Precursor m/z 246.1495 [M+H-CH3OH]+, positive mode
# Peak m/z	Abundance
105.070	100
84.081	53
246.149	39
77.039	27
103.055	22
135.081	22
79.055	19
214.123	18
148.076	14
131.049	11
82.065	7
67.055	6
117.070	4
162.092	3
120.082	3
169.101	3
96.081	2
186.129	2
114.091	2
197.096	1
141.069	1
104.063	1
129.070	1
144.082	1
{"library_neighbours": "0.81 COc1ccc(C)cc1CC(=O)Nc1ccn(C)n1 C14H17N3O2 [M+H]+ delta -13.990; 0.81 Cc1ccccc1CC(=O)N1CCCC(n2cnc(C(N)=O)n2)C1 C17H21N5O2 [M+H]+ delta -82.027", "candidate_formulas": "C13H24FNO4 (-1.8 ppm), C16H23NO3 (+2.3 ppm), C10H24N5O2P (+6.0 ppm), C14H20FN5 (-6.6 ppm); 9 CHNOPSFCl formulas within 10 ppm", "formula": "C16H23NO3", "fragments": "214.123 C14H16NO+; 148.076 C9H10NO+; 135.081 C9H11O+; 105.070 C8H9+; 103.055 C8H7+; 84.081 C5H10N+; 79.055 C6H7+; 77.039 C6H5+", "rdbe": "6", "smiles": "C1(NC(=O)Cc2cccc(COC)c2)CCC1COC", "instrument": "Bruker timsTOF Pro 2", "collision_energy": "20/40/60 eV combined"}
